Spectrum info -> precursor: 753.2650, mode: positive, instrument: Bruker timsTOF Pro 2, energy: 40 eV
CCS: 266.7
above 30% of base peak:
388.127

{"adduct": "[2M+Na]+", "neutral_mass": "365.1376", "formula": "C20H19N3O4"}
